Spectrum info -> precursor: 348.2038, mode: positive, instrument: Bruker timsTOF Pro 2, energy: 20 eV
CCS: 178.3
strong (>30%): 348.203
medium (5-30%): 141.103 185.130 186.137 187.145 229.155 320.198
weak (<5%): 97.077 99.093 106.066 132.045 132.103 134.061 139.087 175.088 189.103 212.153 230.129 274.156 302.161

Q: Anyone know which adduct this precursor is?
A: [M+H]+
Q: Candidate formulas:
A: C17H25N5O3 (+2.3 ppm), C11H27F2N5O5 (-4.3 ppm), C15H24F3N5O (+9.3 ppm); 23 CHNOPSFCl formulas within 10 ppm
Q: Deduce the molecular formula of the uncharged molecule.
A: C17H25N5O3
Q: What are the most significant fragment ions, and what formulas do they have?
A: 229.155 C11H21N2O3+; 187.145 C9H19N2O2+; 185.130 C9H17N2O2+; 141.103 C7H13N2O+
Q: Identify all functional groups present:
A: amide, alcohol, tertiary amine, benzene ring, piperazine
Q: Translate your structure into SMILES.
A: CCOCC(O)CN1CCN(C(=O)Cn2nnc3ccccc32)CC1
